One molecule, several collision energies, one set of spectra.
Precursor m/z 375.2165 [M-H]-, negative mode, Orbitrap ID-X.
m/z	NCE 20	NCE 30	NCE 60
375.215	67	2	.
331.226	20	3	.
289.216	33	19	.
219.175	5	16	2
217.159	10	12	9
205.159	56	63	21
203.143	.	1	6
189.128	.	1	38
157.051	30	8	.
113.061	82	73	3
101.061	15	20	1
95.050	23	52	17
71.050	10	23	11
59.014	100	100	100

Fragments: 331.226 C21H31O3-, 289.216 C19H29O2-, 219.175 C15H23O-, 217.159 C15H21O-, 205.159 C14H21O-, 189.128 C13H17O-, 157.051 C7H9O4-, 113.061 C6H9O2-
Formula: C22H32O5
Class: Lipids and lipid-like molecules > Prenol lipids > Diterpenoids
Smiles: CC(=O)OCC(=CC(=O)O)CCC1C(C)=CC(=O)C2C(C)(C)CCCC12C
Name: 16-Acetoxy-6-oxo-7,13-labdadien-15-oic acid
Reported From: Acritopappus confertus
